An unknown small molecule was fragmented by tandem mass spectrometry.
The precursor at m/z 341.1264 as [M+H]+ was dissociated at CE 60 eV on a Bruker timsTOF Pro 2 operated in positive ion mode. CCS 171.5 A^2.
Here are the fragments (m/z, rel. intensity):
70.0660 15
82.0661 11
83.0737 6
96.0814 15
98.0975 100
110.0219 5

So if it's [M+H]+, the molecule itself is 341.1264 - 1.0073 = 340.1191 Da.
Accurate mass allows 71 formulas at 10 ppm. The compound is C12H19F3N4O2S (+3.1 ppm, 4 rings plus double bonds).
Product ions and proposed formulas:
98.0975 C6H12N+, loss of C6H8F3N3O2S
96.0814 C6H10N+, loss of C6H10F3N3O2S
83.0737 C5H9N+, loss of C7H11F3N3O2S
82.0661 C5H8N+, loss of C7H12F3N3O2S
70.0660 C4H8N+, loss of C8H12F3N3O2S
For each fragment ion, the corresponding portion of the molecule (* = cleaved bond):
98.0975 *C1CCN(C)CC1
96.0814 *C1CCN(C)CC1
83.0737 *C1CCN(*)CC1
82.0661 *C1CCN(*)CC1
Everything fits N-methyl-N-(1-methylpiperidin-4-yl)-1-(2,2,2-trifluoroethyl)-1H-pyrazole-4-sulfonamide, C12H19F3N4O2S, SMILES CN1CCC(N(C)S(=O)(=O)c2cnn(CC(F)(F)F)c2)CC1.
